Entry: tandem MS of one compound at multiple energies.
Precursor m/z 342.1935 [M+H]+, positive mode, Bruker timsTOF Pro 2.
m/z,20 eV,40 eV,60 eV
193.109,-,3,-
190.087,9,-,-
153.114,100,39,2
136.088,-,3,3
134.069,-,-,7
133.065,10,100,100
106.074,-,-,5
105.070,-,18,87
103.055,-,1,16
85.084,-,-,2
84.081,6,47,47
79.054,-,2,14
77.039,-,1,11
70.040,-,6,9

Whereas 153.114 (C7H13N4+) is the most intense fragment under gentle conditions, 133.065 (C9H9O+) prevails under harsh ones.
1. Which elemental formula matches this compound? C18H23N5O2
2. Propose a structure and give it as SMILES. Cc1ccc(C(=O)NCC(=O)N2CCCCC2c2nc[nH]n2)cc1C
